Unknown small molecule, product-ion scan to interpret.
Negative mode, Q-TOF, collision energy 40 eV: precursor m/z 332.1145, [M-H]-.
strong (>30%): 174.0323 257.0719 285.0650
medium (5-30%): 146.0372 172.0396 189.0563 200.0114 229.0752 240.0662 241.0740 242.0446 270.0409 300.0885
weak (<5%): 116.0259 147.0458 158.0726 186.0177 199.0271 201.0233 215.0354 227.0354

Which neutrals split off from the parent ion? CH4O (methanol) to 300.0885. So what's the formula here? C17H19NO6. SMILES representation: COC(=O)C(C)(C)NC(=O)Cc1cc(=O)oc2cc(OC)ccc12.
